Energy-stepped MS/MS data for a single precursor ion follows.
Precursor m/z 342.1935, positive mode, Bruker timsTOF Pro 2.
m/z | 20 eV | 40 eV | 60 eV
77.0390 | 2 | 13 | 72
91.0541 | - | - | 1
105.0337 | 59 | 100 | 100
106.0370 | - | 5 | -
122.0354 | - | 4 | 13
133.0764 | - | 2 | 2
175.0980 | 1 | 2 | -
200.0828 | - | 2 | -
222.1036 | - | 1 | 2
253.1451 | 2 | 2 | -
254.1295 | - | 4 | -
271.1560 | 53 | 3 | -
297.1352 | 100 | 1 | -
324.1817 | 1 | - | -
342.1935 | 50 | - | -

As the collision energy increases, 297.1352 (C16H17N4O2+) gives way to 105.0337 (C7H5O+) as the dominant ion.
ADDUCT: [M+H]+
FRAGMENTS: 297.1352 C16H17N4O2+, 271.1560 C15H19N4O+, 122.0354 C5H4N3O+, 105.0337 C7H5O+, 77.0390 C6H5+
FORMULA: C18H23N5O2
SMILES: CCNC(=O)N1CCCC(c2n[nH]cc2NC(=O)c2ccccc2)C1
NAME: 3-(4-benzamido-1H-pyrazol-3-yl)-N-ethylpiperidine-1-carboxamide
